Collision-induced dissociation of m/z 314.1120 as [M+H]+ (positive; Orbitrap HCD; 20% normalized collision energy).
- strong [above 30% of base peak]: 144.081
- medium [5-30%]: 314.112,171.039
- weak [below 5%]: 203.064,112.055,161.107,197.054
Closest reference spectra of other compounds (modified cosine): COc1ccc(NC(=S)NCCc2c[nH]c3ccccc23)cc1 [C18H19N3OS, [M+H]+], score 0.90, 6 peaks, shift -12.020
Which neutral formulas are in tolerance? C17H16FN3S (-0.6 ppm), C7H14F3N9S (+0.7 ppm), C13H25Cl2NOS (+4.3 ppm); 25 CHNOPSFCl formulas within 5 ppm
Molecular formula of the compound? C17H16FN3S
Structure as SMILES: Fc1ccccc1NC(=S)NCCc1c[nH]c2ccccc12
